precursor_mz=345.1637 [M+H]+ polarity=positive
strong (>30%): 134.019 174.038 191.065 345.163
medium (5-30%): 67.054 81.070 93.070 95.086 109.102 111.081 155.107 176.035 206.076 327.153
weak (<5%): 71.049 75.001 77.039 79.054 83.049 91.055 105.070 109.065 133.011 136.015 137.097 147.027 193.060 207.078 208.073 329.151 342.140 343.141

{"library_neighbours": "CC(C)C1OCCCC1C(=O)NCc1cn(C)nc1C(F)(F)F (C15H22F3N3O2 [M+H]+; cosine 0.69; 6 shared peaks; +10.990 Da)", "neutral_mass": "344.1558", "formula": "C19H24N2O2S", "fragments": "327.153 C19H23N2OS+; 191.065 C10H11N2S+; 174.038 C10H8NS+; 155.107 C9H15O2+; 95.086 C7H11+", "rdbe": "9", "smiles": "CCC1CC(CC(=O)NCc2nc(-c3ccccc3)cs2)CCO1", "instrument": "Bruker timsTOF Pro 2", "collision_energy": "stepped 20/40/60 eV", "ccs": "184.2"}
